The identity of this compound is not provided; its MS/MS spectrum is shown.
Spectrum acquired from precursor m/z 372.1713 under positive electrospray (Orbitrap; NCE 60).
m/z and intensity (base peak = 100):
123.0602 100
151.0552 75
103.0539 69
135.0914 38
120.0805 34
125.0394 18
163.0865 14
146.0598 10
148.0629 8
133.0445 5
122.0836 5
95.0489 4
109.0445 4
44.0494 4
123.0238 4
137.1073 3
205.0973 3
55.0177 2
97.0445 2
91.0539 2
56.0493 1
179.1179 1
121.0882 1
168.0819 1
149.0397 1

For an [M+H]+ ion, the uncharged species has mass 372.1713 - 1.0073 = 371.1640 Da.
36 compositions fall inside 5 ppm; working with C20H22FN3O3 (-1.3 ppm; RDBE 11).
Subformula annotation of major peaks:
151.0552 C9H8FO+, loss of C11H15N3O2
135.0914 C8H11N2+, loss of C12H12FNO3
123.0602 C8H8F+, loss of C12H15N3O3
120.0805 C8H10N+, loss of C12H13FN2O3
103.0539 C8H7+, loss of C12H16FN3O3
Bond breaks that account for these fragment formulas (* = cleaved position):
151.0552 *C1COc2ccc(F)cc2C1
135.0914 *Nc1cc(C)c(N*)c(C)c1
103.0539 *c1cc(C)c(*)c(C)c1
Taken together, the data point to CC(=O)Nc1c(C)cc(NC(=O)NC2COc3ccc(F)cc3C2)cc1C (C20H22FN3O3).
